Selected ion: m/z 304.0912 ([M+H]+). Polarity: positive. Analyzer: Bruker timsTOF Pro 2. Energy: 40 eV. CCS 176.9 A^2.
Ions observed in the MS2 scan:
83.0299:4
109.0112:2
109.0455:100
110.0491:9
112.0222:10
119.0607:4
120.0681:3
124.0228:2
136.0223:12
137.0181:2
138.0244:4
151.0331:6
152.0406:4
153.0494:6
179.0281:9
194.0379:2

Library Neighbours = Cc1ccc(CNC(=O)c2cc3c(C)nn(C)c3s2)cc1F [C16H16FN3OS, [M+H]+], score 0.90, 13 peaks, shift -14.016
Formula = C15H14FN3OS
Smiles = Cc1nn(C)c2sc(C(=O)NCc3ccc(F)cc3)cc12
